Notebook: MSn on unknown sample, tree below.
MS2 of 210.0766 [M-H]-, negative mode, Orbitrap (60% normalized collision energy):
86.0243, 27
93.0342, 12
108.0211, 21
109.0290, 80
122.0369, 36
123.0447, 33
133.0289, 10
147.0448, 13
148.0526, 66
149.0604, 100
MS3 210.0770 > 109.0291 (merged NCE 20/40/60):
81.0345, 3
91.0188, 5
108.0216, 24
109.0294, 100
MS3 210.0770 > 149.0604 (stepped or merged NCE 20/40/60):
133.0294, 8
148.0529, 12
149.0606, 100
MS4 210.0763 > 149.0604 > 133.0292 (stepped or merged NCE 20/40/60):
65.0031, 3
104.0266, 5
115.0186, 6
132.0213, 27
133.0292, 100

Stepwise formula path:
C10H12NO4- -(C4H7NO2)-> C6H5O2-
C10H12NO4- -(CH3NO2)-> C9H9O2- -(CH4)-> C8H5O2-
1. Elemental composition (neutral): C10H13NO4
2. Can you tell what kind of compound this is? Phenylpropanoids and polyketides > Phenylpropanoic acids
3. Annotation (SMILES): CC(N)(Cc1ccc(O)c(O)c1)C(=O)O
4. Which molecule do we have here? methyldopa
